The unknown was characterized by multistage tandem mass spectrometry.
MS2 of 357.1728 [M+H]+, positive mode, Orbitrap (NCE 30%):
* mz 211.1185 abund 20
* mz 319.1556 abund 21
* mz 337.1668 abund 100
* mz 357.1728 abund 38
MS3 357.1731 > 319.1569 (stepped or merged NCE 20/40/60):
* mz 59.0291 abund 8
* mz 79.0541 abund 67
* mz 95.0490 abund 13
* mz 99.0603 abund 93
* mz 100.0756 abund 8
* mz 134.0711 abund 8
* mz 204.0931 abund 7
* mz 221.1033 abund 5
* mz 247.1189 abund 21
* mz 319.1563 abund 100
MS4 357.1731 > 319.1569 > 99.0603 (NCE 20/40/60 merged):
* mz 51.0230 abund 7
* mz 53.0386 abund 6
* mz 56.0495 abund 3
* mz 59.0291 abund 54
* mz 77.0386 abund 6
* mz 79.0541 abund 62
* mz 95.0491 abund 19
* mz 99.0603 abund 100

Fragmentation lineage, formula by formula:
C16H23F2N4O3+ -(FH3O)-> C16H20FN4O2+ -(C10H12N4O2)-> C6H8F+
Formula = C16H22F2N4O3
Smiles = O=C(Nc1ccn(CC(=O)N2CCOCC2)n1)C1CCC(F)(F)CC1
